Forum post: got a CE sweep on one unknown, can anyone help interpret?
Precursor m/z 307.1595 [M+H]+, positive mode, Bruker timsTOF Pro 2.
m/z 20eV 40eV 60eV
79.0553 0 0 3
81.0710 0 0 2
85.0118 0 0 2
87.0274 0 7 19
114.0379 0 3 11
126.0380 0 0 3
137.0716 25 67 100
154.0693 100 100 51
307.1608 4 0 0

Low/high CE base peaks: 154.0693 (C8H12NS+) / 137.0716 (C7H9N2O+).
formula	C15H22N4OS
name	N-[2-(4,5-dimethyl-1,3-thiazol-2-yl)propan-2-yl]-1,3,5-trimethyl-1H-pyrazole-4-carboxamide
smiles	Cc1nc(C(C)(C)NC(=O)c2c(C)nn(C)c2C)sc1C
